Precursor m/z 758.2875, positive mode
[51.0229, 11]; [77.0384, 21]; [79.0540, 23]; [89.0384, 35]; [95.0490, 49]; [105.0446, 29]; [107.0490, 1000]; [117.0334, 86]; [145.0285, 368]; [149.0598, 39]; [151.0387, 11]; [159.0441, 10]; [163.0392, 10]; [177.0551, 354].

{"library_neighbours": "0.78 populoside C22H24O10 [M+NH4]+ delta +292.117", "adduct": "[M+NH4]+", "formula": "C34H44O18", "diagnostic_ions": "177.0551 = feruloyl acylium, 107.0490 = hydroxybenzyl, 77.0384 = phenyl", "rdbe": "13", "smiles": "COc1cc(C=CC(=O)OC(C)(C)C(OC2OC(CO)C(O)C(O)C2O)C(=O)OCc2ccc(OC3OC(CO)C(O)C(O)C3O)cc2)ccc1O", "instrument": "Orbitrap ID-X", "collision_energy": "60% (normalized)"}
